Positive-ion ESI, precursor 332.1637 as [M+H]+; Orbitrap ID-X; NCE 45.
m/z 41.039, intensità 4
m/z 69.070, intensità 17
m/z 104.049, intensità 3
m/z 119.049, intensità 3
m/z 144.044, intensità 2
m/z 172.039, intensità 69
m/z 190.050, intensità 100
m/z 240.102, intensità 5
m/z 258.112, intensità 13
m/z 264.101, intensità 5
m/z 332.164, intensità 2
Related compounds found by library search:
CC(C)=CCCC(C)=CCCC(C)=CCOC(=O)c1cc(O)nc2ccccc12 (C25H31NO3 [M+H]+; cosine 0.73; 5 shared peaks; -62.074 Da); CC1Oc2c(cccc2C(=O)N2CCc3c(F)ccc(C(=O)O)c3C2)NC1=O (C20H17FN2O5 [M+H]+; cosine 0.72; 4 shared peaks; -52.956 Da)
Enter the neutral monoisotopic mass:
331.1572
What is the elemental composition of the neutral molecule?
C22H21NO2
Top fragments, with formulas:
264.101 C17H14NO2+, 240.102 C15H14NO2+, 172.039 C10H6NO2+, 69.070 C5H9+, 41.039 C3H5+
Can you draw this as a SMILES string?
c1cc(C)ccc1C(=O)c1cn(CC2CCC2)c2ccccc2c1=O
